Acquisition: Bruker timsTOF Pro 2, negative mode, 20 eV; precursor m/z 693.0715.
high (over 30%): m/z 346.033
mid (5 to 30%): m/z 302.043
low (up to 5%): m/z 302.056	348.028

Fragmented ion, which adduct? [2M-H]-
Exact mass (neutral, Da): 347.0398
Deduce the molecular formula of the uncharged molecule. C15H13N3O3S2
In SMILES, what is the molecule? O=C(O)CSCC(=O)Nc1ccc(-c2cn3ccsc3n2)cc1
